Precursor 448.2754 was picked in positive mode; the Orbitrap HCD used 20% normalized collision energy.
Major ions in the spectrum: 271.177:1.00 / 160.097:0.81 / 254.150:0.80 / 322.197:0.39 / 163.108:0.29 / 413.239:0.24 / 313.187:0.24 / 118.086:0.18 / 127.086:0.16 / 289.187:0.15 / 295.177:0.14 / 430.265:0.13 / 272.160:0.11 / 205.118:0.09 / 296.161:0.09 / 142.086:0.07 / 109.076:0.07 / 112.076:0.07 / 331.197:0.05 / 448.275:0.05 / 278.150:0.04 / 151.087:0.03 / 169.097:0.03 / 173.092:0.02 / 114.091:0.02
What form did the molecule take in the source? [M+H]+. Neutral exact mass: 447.2693. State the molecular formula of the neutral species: C19H37N5O7. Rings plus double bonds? 4. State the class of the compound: Organooxygen compounds / Carbohydrates and carbohydrate conjugates. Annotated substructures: alcohol, primary amine, secondary amine. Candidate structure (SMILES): CNC1C(O)C(OC2C(N)CC(N)C(OC3OC(CN)=CCC3N)C2O)OCC1(C)O. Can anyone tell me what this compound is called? sisomicin.
